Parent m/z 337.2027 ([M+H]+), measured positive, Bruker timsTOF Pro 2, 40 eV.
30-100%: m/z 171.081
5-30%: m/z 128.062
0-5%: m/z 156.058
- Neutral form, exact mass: 336.1950
- Candidate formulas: C20H24N4O (+1.2 ppm), C16H29FO6 (+1.8 ppm), C10H25FN10S (-4.2 ppm), C14H26F2N4O3 (-5.6 ppm), C17H28N4OS (-8.8 ppm); 27 CHNOPSFCl formulas within 10 ppm
- What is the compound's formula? C20H24N4O
- Label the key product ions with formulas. 171.081 C12H11O+; 128.062 C10H8+
- Neutral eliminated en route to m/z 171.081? C8H14N4
- What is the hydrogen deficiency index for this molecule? 11
- 2D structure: N1(Cc2ccc3cc(OC)ccc3c2)CCC(c2nncn2C)CC1
- Known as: 1-[(6-methoxynaphthalen-2-yl)methyl]-4-(4-methyl-4H-1,2,4-triazol-3-yl)piperidine
